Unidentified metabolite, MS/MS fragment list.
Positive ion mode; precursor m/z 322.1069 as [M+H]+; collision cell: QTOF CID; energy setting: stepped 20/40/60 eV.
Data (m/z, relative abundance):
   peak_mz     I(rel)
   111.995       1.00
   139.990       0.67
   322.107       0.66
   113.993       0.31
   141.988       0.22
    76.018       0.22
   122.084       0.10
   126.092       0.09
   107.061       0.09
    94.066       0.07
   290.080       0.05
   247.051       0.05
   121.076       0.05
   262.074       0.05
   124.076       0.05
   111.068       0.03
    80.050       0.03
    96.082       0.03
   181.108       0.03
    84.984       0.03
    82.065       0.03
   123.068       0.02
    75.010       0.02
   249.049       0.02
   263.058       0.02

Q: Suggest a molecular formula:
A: C14H16ClN5O2
Q: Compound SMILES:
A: COC1CN(C(=O)c2cncc(Cl)c2)CC1c1cn(C)nn1
